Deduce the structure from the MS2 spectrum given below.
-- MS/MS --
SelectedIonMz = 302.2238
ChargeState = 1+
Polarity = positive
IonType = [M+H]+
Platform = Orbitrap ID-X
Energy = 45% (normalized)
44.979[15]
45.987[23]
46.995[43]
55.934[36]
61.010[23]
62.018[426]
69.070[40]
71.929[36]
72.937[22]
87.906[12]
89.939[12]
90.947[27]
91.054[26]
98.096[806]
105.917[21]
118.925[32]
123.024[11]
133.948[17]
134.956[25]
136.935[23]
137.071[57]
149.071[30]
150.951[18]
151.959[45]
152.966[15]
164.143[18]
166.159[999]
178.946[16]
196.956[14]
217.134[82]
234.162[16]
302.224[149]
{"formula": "C18H27N3O", "smiles": "O=c1ccc(C2CC2)nn1CC1CCN(C2CCCC2)CC1", "name": "2-[(1-cyclopentylpiperidin-4-yl)methyl]-6-cyclopropyl-2,3-dihydropyridazin-3-one"}
